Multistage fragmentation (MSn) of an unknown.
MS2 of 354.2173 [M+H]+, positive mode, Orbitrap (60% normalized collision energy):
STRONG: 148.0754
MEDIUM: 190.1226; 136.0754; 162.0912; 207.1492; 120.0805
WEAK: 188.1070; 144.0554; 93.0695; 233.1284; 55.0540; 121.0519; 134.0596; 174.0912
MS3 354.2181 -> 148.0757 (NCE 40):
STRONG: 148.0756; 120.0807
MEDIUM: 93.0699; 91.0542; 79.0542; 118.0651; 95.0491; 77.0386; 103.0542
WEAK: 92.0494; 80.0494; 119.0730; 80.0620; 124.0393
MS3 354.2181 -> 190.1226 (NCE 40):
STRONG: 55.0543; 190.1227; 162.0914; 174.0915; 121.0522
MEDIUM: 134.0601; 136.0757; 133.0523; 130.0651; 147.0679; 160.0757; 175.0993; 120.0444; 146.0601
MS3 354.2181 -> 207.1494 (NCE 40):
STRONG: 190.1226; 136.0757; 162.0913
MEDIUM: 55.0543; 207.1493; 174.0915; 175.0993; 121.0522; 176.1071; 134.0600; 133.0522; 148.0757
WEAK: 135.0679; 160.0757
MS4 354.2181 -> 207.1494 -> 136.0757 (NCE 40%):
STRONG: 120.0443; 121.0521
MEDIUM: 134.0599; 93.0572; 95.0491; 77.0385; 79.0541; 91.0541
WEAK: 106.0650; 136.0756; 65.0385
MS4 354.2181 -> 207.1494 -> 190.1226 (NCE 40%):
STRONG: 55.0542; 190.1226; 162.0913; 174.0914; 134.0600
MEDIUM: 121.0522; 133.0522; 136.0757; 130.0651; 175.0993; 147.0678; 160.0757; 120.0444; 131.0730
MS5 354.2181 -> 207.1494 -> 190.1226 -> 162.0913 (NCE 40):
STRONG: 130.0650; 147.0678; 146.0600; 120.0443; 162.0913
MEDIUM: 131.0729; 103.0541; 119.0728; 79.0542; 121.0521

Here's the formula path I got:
C21H28N3O2+ -(C12H18N2O)-> C9H10NO+
C21H28N3O2+ -(C9H12N2O)-> C12H16NO+
C21H28N3O2+ -(C9H9NO)-> C12H19N2O+ -(C4H9N)-> C8H10NO+
C21H28N3O2+ -(C9H9NO)-> C12H19N2O+ -(H3N)-> C12H16NO+ -(C2H4)-> C10H12NO+
Question: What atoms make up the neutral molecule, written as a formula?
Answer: C21H27N3O2
Question: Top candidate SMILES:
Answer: COc1ccccc1N1CCC(CNC(=O)c2cc3c([nH]2)CCCC3)C1
